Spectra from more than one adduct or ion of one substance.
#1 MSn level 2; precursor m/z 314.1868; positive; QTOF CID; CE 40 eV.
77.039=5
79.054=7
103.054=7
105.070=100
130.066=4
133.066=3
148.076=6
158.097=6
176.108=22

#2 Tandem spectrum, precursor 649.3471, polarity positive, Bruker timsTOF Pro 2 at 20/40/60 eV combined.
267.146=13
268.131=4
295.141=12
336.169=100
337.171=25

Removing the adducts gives 313.1795 from 314.1868 as [M+H]+, 313.1789 from 649.3471 as [2M+Na]+.
Formula: C18H23N3O2
Fragments: from the [M+H]+ precursor, 176.108 C11H14NO+; 148.076 C9H10NO+; 105.070 C8H9+; 103.054 C8H7+; 79.054 C6H7+
Name: 3-(5-cyclopropyl-3-methyl-1,2-oxazol-4-yl)-1-ethyl-1-(2-phenylethyl)urea
Smiles: CCN(CCc1ccccc1)C(=O)Nc1c(C)noc1C1CC1
